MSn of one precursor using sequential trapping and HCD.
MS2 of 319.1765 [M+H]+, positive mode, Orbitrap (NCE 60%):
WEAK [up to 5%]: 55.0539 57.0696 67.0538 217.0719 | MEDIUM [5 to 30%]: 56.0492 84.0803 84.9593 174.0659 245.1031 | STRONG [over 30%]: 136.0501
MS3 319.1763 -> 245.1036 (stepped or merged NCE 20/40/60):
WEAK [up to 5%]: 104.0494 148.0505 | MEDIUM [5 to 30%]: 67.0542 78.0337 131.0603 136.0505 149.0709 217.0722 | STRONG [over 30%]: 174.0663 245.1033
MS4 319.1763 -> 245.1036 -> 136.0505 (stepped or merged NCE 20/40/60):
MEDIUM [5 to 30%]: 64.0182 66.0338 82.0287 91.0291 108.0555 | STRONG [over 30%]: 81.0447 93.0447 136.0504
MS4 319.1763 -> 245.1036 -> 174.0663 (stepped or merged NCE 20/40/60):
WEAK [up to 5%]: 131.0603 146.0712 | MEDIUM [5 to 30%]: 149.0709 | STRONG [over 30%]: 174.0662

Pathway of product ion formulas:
C16H23N4O3+ -(C4H10O)-> C12H13N4O2+ -(C6H7NO)-> C6H6N3O+
C16H23N4O3+ -(C4H10O)-> C12H13N4O2+ -(C3H5NO)-> C9H8N3O+
So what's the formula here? C16H22N4O3. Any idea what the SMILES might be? CC(C)(C)OC(=O)N1CCC(n2c(=O)[nH]c3ncccc32)CC1.
